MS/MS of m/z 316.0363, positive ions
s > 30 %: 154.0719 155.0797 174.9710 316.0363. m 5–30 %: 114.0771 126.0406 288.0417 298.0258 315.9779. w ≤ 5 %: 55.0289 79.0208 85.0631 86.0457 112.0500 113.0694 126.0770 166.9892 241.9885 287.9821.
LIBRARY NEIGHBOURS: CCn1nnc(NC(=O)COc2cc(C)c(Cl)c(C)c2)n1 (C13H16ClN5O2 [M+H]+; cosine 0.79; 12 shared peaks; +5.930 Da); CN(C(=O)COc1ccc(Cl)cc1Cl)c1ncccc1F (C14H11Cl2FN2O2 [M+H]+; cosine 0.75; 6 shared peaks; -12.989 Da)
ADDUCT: [M+H]+
FORMULA: C11H11Cl2N5O2
FRAGMENTS: 174.9710 C7H5Cl2O+; 155.0797 C5H9N5O+; 154.0719 C5H8N5O+
SMILES: CCn1nnc(NC(=O)COc2ccc(Cl)cc2Cl)n1
INSTRUMENT: Orbitrap ID-X
COLLISION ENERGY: 20% (normalized)
